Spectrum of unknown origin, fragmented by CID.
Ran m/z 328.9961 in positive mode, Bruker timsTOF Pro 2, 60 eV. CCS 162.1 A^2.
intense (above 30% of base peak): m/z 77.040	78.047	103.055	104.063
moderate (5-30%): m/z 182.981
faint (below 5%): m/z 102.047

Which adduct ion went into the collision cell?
[M+H]+
Base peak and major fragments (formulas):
182.981 C8H8Br+, 104.063 C8H8+, 103.055 C8H7+, 102.047 C8H6+, 77.040 C6H5+
Determine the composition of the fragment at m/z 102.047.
C8H6+
Peaks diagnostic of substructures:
77.040 = phenyl
Molecular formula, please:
C12H13BrN2O2S
Annotated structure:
Cc1ccn(S(=O)(=O)c2cc(Br)c(C)cc2C)n1
Which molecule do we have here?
1-(5-bromo-2,4-dimethylbenzenesulfonyl)-3-methyl-1H-pyrazole
